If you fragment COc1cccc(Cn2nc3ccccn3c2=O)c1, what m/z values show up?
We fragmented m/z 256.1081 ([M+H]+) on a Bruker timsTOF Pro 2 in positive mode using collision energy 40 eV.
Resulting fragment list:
major, > 30 %: 91.0547 [C7H7+], 121.0651 [C8H9O+]
moderate, 5–30 %: 77.0391 [C6H5+], 78.0467 [C6H6+], 106.0419 [C5H4N3+]
minor, ≤ 5 %: 78.0340
CCS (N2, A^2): 158.8
